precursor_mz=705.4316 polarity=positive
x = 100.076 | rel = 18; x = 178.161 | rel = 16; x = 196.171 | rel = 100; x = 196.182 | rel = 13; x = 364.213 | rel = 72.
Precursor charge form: [2M+Na]+. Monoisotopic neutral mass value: 341.2216. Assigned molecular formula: C19H27N5O. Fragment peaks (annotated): 196.171 C12H22NO+, 178.161 C12H20N+. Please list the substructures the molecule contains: alcohol; tertiary amine; benzene ring; pyrrolidine. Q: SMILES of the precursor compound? CC1(O)CCCCC1C1CCCN1Cc1nnnn1-c1ccccc1. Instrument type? Bruker timsTOF Pro 2. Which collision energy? 60 eV. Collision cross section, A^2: 267.9.
